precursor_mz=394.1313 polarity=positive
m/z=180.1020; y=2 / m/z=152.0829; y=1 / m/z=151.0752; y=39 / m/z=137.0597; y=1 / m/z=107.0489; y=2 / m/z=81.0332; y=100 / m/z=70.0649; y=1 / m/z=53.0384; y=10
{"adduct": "[M+H]+", "candidate_formulas": "C21H20N3O3P (-0.5 ppm), C19H23NO6S (-1.5 ppm), C19H20FNO7 (+4.2 ppm); 66 CHNOPSFCl formulas within 5 ppm", "formula": "C19H23NO6S", "fragments": "151.0752 C9H11O2+; 81.0332 C5H5O+; 53.0384 C4H5+", "smiles": "COc1ccc(CC(=O)N2CCC(S(=O)(=O)Cc3ccco3)C2)cc1OC", "instrument": "Orbitrap ID-X", "collision_energy": "NCE 60%"}
